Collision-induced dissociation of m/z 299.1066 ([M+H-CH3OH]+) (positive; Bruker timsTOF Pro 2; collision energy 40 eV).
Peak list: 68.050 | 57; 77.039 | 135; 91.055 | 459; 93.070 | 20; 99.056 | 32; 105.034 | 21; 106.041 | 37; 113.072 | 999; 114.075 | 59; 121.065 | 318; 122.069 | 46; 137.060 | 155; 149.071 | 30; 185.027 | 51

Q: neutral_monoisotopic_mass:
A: 330.1249
Q: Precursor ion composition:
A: C13H19N2O4S+
Q: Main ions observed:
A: 185.027 C8H9O3S+; 121.065 C8H9O+; 113.072 C5H9N2O+; 91.055 C7H7+; 77.039 C6H5+
Q: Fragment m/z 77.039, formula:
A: C6H5+
Q: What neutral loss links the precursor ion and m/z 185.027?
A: C5H10N2O
Q: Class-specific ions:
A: 77.039 = phenyl
Q: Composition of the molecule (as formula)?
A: C14H22N2O5S
Q: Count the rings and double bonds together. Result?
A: 5
Q: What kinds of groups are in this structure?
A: amide; methoxy; sulfonamide; benzene ring
Q: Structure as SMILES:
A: COCCN(C(C)C(N)=O)S(=O)(=O)c1ccc(OC)c(C)c1
